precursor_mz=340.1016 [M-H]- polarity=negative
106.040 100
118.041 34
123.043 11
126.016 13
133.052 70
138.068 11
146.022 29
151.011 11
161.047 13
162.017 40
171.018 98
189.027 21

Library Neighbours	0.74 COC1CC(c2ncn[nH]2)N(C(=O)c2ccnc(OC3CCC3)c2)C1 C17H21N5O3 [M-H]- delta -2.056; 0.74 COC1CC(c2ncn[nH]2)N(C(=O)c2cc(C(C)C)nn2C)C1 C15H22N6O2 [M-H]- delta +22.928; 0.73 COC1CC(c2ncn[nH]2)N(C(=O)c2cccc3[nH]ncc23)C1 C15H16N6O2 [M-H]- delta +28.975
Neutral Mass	341.1100
Candidate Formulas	C14H14F3N5O2 (-3.2 ppm), C12H16FN7O2S (+5.4 ppm), C11H18ClF2N5O3 (+6.6 ppm); 69 CHNOPSFCl formulas within 10 ppm
Formula	C14H14F3N5O2
Fragments	171.018 C7H2F3N2-, 161.047 C7H5N4O-, 151.011 C7HF2N2-, 146.022 C6H3F3N-, 133.052 C6H5N4-, 126.016 C6H2F2N-, 118.041 C6H4N3-, 106.040 C5H4N3-
Rdbe	9
Smiles	COC1CC(c2ncn[nH]2)N(C(=O)c2ccc(C(F)(F)F)cn2)C1
Instrument	Bruker timsTOF Pro 2
Collision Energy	40 eV
Ccs	182.2
